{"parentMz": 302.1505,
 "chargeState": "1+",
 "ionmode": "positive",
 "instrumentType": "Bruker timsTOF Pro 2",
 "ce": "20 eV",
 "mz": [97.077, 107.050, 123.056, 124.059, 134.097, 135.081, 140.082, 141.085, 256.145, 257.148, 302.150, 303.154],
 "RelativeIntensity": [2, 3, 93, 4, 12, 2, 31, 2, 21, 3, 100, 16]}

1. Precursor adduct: [M+H]+
2. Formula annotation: C16H19N3O3
3. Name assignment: 2-[(1,3-dimethyl-1H-pyrazol-4-yl)formamido]-2-phenylbutanoic acid
4. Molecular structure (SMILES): CCC(NC(=O)c1cn(C)nc1C)(C(=O)O)c1ccccc1
